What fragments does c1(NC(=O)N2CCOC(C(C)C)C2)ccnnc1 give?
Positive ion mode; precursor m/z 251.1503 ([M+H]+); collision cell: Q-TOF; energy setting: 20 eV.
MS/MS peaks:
m/z | 70.030 | 74.061 | 87.082 | 88.040 | 97.040 | 100.041 | 122.036 | 130.123 | 156.103 | 251.151
I(rel) | 3 | 6 | 3 | 4 | 6 | 2 | 100 | 61 | 23 | 32
Collision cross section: 165.0
